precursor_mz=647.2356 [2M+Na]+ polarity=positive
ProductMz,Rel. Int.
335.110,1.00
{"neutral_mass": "312.1222", "formula": "C16H16N4O3", "instrument": "Bruker timsTOF Pro 2", "collision_energy": "20 eV", "ccs": "231.2"}
